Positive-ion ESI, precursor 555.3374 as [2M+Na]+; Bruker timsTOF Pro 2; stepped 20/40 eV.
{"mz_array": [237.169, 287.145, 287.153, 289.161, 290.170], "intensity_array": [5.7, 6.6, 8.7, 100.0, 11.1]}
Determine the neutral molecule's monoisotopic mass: 266.1743
Which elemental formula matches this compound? C13H22N4O2
Predicted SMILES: C(NC(=O)C(C)N1C(C)CCC1C)c1noc(C)n1
